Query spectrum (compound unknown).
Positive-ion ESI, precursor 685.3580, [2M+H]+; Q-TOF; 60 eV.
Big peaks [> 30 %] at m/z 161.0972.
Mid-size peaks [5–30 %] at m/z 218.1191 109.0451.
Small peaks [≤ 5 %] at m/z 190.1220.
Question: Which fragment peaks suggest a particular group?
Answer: 109.0451 = fluorobenzyl
Question: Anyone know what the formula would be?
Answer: C20H23FN2O2
Question: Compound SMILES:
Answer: CC(C)(C)c1ccc(C(=O)NCC(=O)NCc2ccc(F)cc2)cc1
